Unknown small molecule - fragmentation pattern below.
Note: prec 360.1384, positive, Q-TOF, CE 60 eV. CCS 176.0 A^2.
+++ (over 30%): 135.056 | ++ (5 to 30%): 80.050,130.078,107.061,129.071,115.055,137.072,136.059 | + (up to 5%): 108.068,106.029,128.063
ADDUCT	[M+H]+
NEUTRAL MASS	359.1304
PRECURSOR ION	C18H22N3O3S+
FRAGMENTS	135.056 C7H7N2O+; 130.078 C10H10+; 129.071 C10H9+; 107.061 C6H7N2+; 80.050 C5H6N+
FORMULA	C18H21N3O3S
RDBE	10
GROUPS	amide, aniline nitrogen, benzene ring, pyridine
SMILES	C1Cc2ccc(S(C)(=O)=O)cc2CCN1C(=O)c1ccc(NC)nc1
